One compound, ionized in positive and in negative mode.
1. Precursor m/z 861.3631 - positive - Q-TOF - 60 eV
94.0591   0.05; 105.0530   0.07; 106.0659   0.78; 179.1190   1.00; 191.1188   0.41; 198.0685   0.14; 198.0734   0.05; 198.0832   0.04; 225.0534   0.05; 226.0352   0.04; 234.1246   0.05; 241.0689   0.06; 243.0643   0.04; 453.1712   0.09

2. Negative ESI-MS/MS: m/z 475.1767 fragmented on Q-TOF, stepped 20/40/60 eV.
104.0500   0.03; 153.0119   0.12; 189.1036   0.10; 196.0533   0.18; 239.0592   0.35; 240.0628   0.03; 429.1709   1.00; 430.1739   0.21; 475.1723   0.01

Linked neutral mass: 430.1779 from 861.3631 as [2M+H]+, 430.1785 from 475.1767 as [M+HCOO]-
Q: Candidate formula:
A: C22H27ClN4O3
Q: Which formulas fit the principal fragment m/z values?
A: from the [2M+H]+ precursor, 234.1246 C12H16N3O2+; 198.0685 C10H13ClNO+; 191.1188 C11H15N2O+; 106.0659 C7H8N+
Q: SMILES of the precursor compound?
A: CC(C)NC(=O)Nc1ccc(CNC(=O)N2CCOC(c3ccccc3Cl)C2)cc1
